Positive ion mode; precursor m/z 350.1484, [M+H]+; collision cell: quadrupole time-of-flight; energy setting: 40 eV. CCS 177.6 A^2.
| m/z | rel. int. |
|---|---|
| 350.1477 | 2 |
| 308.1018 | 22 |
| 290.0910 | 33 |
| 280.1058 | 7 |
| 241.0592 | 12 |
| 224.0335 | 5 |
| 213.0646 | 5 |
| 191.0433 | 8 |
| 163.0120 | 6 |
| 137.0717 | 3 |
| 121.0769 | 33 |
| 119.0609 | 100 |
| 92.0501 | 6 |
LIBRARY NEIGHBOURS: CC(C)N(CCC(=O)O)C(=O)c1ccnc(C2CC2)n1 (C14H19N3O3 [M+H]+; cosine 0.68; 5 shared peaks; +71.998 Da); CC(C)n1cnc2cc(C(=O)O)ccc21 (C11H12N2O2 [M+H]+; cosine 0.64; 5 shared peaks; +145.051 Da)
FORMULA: C18H18F3N3O
SMILES: CC(C)N(C(=O)c1ccnc(C2CC2)n1)c1cccc(C(F)(F)F)c1
